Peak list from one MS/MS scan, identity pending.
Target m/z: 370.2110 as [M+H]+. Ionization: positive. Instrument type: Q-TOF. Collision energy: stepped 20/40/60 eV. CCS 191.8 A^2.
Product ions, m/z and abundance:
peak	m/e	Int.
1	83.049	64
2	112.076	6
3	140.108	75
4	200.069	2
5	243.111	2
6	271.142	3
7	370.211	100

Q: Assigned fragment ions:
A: 140.108 C8H14NO+, 112.076 C6H10NO+, 83.049 C5H7O+
Q: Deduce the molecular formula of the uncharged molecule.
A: C19H26F3N3O
Q: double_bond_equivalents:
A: 7
Q: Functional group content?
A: amide; tertiary amine; aniline nitrogen; benzene ring; piperazine; trifluoromethyl
Q: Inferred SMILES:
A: CC1CC1C(=O)NCCCN1CCN(c2cccc(C(F)(F)F)c2)CC1
